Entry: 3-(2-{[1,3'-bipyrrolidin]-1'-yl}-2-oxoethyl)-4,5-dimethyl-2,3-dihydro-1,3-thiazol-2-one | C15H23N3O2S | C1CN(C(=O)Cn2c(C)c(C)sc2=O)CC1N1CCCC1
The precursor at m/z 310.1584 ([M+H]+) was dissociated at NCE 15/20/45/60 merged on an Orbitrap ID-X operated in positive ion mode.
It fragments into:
mz,intensity,formula
53.0384,27,C4H5+
70.0648,48,C4H8N+
87.0260,177,
113.1070,108,C6H13N2+
114.0369,849,C5H8NS+
141.1384,132,C8H17N2+
142.0319,417,C6H8NOS+
170.0269,132,C7H8NO2S+
310.1585,999,C15H24N3O2S+
